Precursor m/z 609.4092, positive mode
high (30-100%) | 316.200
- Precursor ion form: [2M+Na]+
- If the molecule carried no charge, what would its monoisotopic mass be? 293.2103
- What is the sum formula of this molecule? C16H27N3O2
- Instrument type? Bruker timsTOF Pro 2
- Which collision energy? 40 eV
- Collision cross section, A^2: 250.3
